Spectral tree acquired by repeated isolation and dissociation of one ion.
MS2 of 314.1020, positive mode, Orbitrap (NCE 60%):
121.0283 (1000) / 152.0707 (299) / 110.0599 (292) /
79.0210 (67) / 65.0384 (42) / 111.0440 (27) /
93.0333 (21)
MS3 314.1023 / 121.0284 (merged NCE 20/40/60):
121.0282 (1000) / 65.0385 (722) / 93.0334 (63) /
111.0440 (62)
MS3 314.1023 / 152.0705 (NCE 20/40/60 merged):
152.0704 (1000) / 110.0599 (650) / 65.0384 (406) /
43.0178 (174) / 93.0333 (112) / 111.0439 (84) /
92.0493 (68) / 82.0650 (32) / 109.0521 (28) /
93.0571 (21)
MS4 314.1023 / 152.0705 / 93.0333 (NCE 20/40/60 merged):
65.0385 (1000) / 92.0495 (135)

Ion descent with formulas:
C17H16NO5+, minus C10H11NO3 gives C7H5O2+
C17H16NO5+, minus C9H6O3 gives C8H10NO2+, minus C2H5NO gives C6H5O+
Q: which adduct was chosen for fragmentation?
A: [M+H]+
Q: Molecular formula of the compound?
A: C17H15NO5
Q: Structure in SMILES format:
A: CC(=O)Nc1ccc(OC(=O)c2ccccc2OC(C)=O)cc1
Q: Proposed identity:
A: Benorilate
